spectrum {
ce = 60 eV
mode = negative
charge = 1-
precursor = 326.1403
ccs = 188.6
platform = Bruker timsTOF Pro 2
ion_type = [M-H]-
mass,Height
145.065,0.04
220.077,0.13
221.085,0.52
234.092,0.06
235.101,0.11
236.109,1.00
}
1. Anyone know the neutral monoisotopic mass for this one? 327.1471
2. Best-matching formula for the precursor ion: C19H20NO4-
3. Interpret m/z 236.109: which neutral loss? C3H6O3
4. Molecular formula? C19H21NO4
5. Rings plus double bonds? 10
6. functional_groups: carboxylic acid, methoxy, benzene ring, pyridine
7. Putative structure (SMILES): COc1cc(C)c(-c2cncc(C3OCCC3C(=O)O)c2)cc1C
8. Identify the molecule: rac-(2R,3R)-2-[5-(4-methoxy-2,5-dimethylphenyl)pyridin-3-yl]oxolane-3-carboxylic acid
